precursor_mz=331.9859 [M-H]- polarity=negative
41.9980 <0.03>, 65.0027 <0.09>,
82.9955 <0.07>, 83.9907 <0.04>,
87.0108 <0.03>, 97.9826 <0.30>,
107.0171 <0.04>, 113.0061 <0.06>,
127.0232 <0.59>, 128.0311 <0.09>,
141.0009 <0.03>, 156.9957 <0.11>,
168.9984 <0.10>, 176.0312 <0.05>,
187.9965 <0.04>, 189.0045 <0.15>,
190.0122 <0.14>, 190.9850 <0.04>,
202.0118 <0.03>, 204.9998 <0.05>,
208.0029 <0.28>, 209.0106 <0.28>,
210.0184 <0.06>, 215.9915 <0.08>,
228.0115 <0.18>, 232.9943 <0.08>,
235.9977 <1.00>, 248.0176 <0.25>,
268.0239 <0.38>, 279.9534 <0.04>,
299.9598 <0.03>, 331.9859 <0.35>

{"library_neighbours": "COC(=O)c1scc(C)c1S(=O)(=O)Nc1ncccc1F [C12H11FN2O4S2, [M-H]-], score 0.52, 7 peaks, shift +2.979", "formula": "C12H9F2NO4S2", "fragments": "279.9534 C11H3FNO3S2-, 128.0311 C6H4F2N-, 87.0108 C6HN-", "smiles": "c1(F)ccc(F)c(NS(=O)(=O)c2ccsc2C(=O)OC)c1", "name": "methyl 3-[(2,5-difluorophenyl)sulfamoyl]thiophene-2-carboxylate", "instrument": "Orbitrap ID-X", "collision_energy": "NCE 45"}
